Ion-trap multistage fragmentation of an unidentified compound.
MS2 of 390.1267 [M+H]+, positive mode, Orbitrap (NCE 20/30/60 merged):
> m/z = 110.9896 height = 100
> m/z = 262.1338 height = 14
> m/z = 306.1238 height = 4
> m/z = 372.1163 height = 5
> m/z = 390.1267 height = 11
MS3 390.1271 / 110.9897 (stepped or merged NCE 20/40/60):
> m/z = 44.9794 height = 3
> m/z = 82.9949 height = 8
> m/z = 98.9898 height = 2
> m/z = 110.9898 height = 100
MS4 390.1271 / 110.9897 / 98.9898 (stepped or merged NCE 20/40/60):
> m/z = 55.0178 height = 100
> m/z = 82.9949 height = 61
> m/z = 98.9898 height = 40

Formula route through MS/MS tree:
C22H20N3O2S+, minus C17H17N3O gives C5H3OS+, minus C gives C4H3OS+
formula: C22H19N3O2S
smiles: CC(C)c1ccc(NC(=O)c2cccs2)c(-c2nc3ccccc3[nH]c2=O)c1
